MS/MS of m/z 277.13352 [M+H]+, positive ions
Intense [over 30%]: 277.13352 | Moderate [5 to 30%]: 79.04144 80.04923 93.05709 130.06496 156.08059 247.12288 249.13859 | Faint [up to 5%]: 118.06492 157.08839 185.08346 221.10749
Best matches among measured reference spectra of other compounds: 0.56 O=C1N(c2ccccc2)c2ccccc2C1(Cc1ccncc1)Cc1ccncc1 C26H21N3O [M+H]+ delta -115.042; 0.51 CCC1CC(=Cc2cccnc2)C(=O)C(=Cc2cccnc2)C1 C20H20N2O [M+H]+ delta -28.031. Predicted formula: C18H16N2O. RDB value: 12. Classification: Organoheterocyclic compounds > Pyridines and derivatives. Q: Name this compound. SC66. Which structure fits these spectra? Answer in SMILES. O=C1C(=Cc2ccncc2)CCCC1=Cc1ccncc1. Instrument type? Orbitrap ID-X. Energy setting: merged NCE 20/45/60.
